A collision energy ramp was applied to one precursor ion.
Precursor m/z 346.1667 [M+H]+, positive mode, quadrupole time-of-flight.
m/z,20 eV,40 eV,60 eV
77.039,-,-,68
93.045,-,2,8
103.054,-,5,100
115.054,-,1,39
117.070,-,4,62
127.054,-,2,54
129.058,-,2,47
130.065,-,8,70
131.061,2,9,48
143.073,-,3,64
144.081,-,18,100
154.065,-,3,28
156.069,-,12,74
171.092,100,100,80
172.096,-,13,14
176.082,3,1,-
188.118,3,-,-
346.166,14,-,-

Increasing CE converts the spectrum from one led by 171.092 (C11H11N2+) to one led by 103.054 (C8H7+).
Major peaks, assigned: 171.092 C11H11N2+; 156.069 C10H8N2+; 154.065 C11H8N+; 144.081 C10H10N+; 143.073 C10H9N+; 131.061 C8H7N2+; 130.065 C9H8N+; 129.058 C9H7N+. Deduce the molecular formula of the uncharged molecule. C20H19N5O. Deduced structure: C(#N)c1ccc(NCC(=O)NC(C)c2cccc(-n3cccn3)c2)cc1.
